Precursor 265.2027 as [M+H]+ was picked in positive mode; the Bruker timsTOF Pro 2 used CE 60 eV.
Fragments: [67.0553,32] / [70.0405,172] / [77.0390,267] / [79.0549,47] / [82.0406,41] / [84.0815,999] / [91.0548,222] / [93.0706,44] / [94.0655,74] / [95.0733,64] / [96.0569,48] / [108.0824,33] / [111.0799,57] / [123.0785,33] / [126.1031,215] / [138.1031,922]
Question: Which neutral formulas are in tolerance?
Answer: C14H24N4O (+1.6 ppm), C12H29N2O2P (-4.7 ppm), C13H29ClN2O (-5.4 ppm); 6 CHNOPSFCl formulas within 10 ppm
Question: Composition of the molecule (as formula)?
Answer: C14H24N4O
Question: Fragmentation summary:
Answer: 138.1031 C7H12N3+; 126.1031 C6H12N3+; 91.0548 C7H7+; 84.0815 C5H10N+; 77.0390 C6H5+
Question: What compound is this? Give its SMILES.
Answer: CC(C)(C)c1nc(CNC(=O)CCC2CCC2)n[nH]1
